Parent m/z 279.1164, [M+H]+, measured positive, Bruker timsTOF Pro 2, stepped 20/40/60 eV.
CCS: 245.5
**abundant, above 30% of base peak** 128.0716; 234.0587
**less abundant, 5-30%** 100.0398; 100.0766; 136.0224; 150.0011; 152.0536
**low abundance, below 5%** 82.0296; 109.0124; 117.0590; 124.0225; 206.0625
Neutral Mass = 278.1089
Fragments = 234.0587 C12H12NO2S+; 128.0716 C6H10NO2+; 100.0398 C4H6NO2+
Formula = C14H18N2O2S
Rdbe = 7
Groups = amide; thioether; benzene ring
Smiles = CCNC(=O)CCC(=O)N1CCSc2ccccc21
